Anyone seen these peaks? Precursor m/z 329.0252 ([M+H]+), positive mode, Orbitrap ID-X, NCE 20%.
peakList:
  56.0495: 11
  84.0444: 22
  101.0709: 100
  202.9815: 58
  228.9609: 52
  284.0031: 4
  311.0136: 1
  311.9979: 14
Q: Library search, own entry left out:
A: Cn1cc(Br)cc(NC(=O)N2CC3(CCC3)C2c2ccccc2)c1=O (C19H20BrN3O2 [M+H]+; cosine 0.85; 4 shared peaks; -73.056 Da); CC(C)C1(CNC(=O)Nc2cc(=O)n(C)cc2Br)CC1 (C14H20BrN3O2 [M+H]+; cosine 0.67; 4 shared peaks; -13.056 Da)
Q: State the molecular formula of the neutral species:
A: C11H13BrN4O3
Q: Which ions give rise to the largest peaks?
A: 311.9979 C11H11BrN3O3+; 284.0031 C10H11BrN3O2+; 228.9609 C7H6BrN2O2+; 202.9815 C6H8BrN2O+; 101.0709 C4H9N2O+; 84.0444 C4H6NO+; 56.0495 C3H6N+
Q: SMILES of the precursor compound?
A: Cn1cc(Br)cc(NC(=O)NC2(C(N)=O)CC2)c1=O
